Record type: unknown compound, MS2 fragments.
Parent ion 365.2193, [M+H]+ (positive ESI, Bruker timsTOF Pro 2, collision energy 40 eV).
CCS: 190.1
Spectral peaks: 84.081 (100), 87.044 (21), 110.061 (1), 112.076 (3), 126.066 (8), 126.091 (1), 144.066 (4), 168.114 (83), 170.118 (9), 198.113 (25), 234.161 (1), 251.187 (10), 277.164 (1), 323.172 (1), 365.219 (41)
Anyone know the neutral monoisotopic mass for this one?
364.2111
What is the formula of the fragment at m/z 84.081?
C5H10N+
Which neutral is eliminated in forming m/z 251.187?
C5H6O3
Predicted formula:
C18H28N4O4
Rings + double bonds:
7
Suggested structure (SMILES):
CC(C)N(C)c1cnn(C2CCCN(C(=O)C3COCCO3)C2)c(=O)c1
